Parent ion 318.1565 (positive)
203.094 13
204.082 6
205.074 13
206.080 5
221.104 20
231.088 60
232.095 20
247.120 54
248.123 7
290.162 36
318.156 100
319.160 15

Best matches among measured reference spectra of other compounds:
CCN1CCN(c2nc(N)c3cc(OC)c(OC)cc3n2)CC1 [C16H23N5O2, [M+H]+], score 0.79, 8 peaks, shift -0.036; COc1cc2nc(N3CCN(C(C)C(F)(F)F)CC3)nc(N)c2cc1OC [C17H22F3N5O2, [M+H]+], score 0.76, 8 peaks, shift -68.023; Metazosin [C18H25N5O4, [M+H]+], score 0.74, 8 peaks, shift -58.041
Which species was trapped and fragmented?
[M+H]+
Chemical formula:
C15H19N5O3
Assign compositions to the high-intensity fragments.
290.162 C14H20N5O2+, 247.120 C12H15N4O2+, 231.088 C11H11N4O2+, 221.104 C10H13N4O2+, 203.094 C10H11N4O+
Top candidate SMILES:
COc1cc2nc(N3CCNC(=O)C3C)nc(N)c2cc1OC
Instrument:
Bruker timsTOF Pro 2
Which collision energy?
stepped 20/40/60 eV
CCS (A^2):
179.2
